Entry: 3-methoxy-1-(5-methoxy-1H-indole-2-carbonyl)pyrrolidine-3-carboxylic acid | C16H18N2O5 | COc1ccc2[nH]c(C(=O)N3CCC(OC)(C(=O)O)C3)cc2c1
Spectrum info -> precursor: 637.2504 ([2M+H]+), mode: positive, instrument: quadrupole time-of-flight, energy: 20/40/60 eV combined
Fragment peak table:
100.076 10
146.083 3
172.063 10
174.056 59
319.129 100
Ion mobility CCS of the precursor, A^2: 238.0
